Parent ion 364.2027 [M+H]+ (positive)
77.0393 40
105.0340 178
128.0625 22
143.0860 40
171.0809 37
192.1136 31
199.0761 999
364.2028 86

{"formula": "C22H25N3O2", "precursor_ion": "C22H26N3O2+", "diagnostic_ions": "77.0393 = phenyl", "smiles": "Cc1cnn(C2CCCN(C(=O)c3c(-c4ccccc4)oc(C)c3C)C2)c1", "name": "1-(4,5-dimethyl-2-phenylfuran-3-carbonyl)-3-(4-methyl-1H-pyrazol-1-yl)piperidine", "instrument": "Bruker timsTOF Pro 2", "collision_energy": "stepped 20/40/60 eV", "ccs": "187.4"}
